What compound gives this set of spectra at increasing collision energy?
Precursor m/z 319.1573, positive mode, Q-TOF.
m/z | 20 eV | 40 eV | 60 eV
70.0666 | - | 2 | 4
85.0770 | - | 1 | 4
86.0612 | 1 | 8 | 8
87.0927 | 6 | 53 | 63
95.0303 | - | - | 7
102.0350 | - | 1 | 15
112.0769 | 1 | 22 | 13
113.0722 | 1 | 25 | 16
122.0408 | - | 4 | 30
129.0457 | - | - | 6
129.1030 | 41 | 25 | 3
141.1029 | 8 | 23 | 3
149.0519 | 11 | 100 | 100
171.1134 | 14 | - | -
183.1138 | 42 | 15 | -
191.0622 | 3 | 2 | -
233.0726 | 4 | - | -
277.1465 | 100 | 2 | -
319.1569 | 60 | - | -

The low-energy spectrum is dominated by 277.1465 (C14H18FN4O+), the high-energy spectrum by 149.0519 (C8H6FN2+).
Which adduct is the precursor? [M+H]+. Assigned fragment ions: 277.1465 C14H18FN4O+, 183.1138 C9H15N2O2+, 171.1134 C8H15N2O2+, 149.0519 C8H6FN2+, 141.1029 C7H13N2O+, 129.1030 C6H13N2O+, 122.0408 C7H5FN+, 113.0722 C5H9N2O+. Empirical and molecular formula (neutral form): C16H19FN4O2. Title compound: 2-{[3-(4-acetylpiperazin-1-yl)-3-oxopropyl]amino}-6-fluorobenzonitrile. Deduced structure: CC(=O)N1CCN(C(=O)CCNc2cccc(F)c2C#N)CC1.
